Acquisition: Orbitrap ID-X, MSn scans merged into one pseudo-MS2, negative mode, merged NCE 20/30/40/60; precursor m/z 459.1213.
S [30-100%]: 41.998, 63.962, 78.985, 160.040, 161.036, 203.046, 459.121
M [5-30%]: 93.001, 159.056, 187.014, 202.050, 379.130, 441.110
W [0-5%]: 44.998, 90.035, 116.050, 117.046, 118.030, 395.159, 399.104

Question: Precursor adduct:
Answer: [M-H]-
Question: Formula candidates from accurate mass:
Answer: C19H21F4N4O3P (-0.4 ppm), C18H26ClN4O6P (+1.6 ppm), C12H19F3N8O8 (+1.7 ppm), C22H24N2O7S (-4.0 ppm), C34H17FO (+4.9 ppm); 170 CHNOPSFCl formulas within 5 ppm
Question: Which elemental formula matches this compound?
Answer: C22H24N2O7S
Question: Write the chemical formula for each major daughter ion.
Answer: 203.046 C10H7N2O3-, 161.036 C8H5N2O2-, 160.040 C9H6NO2-, 78.985 CH3O2S-, 41.998 CNO-
Question: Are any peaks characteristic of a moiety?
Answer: 41.998 = cyanate
Question: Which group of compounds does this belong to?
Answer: Isoindolines
Question: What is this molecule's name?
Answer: Apremilast
Question: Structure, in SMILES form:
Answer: CCOc1cc(C(CS(C)(=O)=O)N2C(=O)c3cccc(NC(C)=O)c3C2=O)ccc1OC
